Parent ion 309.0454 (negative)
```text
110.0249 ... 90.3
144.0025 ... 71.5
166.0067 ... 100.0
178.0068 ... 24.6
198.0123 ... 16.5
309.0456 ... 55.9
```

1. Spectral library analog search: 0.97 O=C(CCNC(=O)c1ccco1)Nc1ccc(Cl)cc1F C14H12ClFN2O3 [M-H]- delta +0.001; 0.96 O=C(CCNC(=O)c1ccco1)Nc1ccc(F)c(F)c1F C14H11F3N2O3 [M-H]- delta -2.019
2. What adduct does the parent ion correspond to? [M-H]-
3. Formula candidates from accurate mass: C14H12ClFN2O3 (+2.0 ppm), C7H15ClN8S2 (-7.4 ppm), C7H17ClF2N4OS2 (+8.5 ppm), C7H17ClFN2O6P (+9.7 ppm); 83 CHNOPSFCl formulas within 10 ppm
4. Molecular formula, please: C14H12ClFN2O3
5. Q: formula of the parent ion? C14H11ClFN2O3-
6. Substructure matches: amide, benzene ring, furan, aryl fluoride, aryl chloride
7. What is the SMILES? O=C(CCNC(=O)c1ccco1)Nc1cccc(Cl)c1F
8. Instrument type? Bruker timsTOF Pro 2
9. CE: 20 eV
10. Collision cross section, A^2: 166.9
